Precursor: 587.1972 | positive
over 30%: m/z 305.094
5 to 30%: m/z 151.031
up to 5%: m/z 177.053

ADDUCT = [2M+Na]+
NEUTRAL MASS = 282.1038
FORMULA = C13H18N2O3S
FRAGMENTS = 177.053 C8H10NaO3+, 151.031 C5H8N2NaS+
SMILES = CN(Cc1cscn1)C(=O)C1CCCC(C(=O)O)C1
INSTRUMENT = Bruker timsTOF Pro 2
COLLISION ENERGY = 40 eV
CCS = 224.0
